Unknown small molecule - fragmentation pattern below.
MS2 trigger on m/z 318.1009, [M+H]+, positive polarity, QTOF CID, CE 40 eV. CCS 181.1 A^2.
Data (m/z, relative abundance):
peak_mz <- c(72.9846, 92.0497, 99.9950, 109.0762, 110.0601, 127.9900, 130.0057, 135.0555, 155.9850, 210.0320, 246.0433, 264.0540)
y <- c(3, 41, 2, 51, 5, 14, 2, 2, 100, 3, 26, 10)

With [M+H]+ as the ion type, we get M = 318.1009 - 1.0073 = 317.0936.
Of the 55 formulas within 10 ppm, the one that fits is C16H16ClN3O2 (+1.6 ppm, RDBE 10).
Fragment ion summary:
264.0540 C12H11ClN3O2+, loss of C4H6
246.0433 C12H9ClN3O+, loss of C4H8O
210.0320 C10H9ClNO2+, loss of C6H8N2
155.9850 C6H3ClNO2+, loss of C10H14N2
127.9900 C5H3ClNO+, loss of C11H14N2O
109.0762 C6H9N2+, loss of C10H8ClNO2
92.0497 C6H6N+, loss of C10H11ClN2O2
The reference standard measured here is 5-chloro-6-(cyclopropylmethoxy)-N-(4-methylpyridin-2-yl)pyridine-3-carboxamide, C16H16ClN3O2, Cc1ccnc(NC(=O)c2cnc(OCC3CC3)c(Cl)c2)c1.
